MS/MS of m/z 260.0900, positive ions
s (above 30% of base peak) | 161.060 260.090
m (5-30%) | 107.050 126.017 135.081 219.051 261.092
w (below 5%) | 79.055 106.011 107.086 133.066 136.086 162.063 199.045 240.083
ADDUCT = [M+H]+
NEUTRAL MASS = 259.0820
FORMULA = C12H12F3NO2
FRAGMENTS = 240.083 C12H12F2NO2+, 219.051 C9H8F3NO2+, 161.060 C10H9O2+, 126.017 C3H3F3NO+, 106.011 C3H2F2NO+
SMILES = C=CCOc1ccc(C(=O)NCC(F)(F)F)cc1
NAME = 4-(prop-2-en-1-yloxy)-N-(2,2,2-trifluoroethyl)benzamide
INSTRUMENT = Bruker timsTOF Pro 2
COLLISION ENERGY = 20 eV
CCS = 155.6
